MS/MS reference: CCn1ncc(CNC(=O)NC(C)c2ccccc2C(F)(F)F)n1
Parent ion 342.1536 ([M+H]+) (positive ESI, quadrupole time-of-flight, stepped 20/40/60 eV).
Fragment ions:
30-100%: 110.0719 | 5-30%: 82.0407; 127.0983 [C5H11N4+]; 133.0453 [C9H6F+]; 153.0515 [C9H7F2+]; 173.0578 [C9H8F3+]
Ion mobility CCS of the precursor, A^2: 173.7
